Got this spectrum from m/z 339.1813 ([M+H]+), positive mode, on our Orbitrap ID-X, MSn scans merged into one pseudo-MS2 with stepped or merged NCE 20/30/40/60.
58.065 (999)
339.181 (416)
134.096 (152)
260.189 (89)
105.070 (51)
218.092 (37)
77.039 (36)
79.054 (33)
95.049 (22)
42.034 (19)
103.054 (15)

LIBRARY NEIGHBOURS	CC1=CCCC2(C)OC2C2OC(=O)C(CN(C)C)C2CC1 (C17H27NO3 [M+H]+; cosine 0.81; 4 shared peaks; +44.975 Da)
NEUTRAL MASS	338.1743
CANDIDATE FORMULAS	C19H22N4O2 (-0.7 ppm), C18H26O6 (+3.2 ppm), C16H28F2O3S (+3.8 ppm), C16H23FN4O3 (-4.1 ppm); 19 CHNOPSFCl formulas within 5 ppm
FORMULA	C19H22N4O2
FRAGMENTS	218.092 C11H12N3O2+; 105.070 C8H9+; 79.054 C6H7+; 77.039 C6H5+; 58.065 C3H8N+
DIAGNOSTIC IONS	77.039 = phenyl, 58.065 = dimethyliminium
SMILES	c1cc(NC(=O)NCCc2ccccc2)cc2c(CN(C)C)noc12
